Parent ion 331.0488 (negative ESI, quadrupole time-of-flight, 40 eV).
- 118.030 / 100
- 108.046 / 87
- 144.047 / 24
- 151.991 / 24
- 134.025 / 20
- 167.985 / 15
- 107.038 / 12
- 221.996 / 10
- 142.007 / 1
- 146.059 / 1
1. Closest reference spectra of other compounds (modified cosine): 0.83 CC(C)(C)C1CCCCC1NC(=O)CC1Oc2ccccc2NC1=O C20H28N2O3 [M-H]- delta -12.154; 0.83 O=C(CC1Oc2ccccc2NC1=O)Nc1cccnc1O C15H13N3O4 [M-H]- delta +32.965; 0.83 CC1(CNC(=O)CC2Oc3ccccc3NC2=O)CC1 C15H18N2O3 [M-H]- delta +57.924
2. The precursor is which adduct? [M-H]-
3. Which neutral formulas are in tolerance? C15H13N2O5P (-0.4 ppm), C16H13ClN2O4 (-0.9 ppm), C9H18ClN2O7P (+6.2 ppm), C8H7F3N10S (+9.9 ppm); 102 CHNOPSFCl formulas within 10 ppm
4. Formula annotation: C16H13ClN2O4
5. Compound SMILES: c1cc(NC(=O)CC2Oc3ccccc3NC2=O)cc(Cl)c1O
6. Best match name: N-(3-chloro-4-hydroxyphenyl)-2-(3-oxo-3,4-dihydro-2H-1,4-benzoxazin-2-yl)acetamide
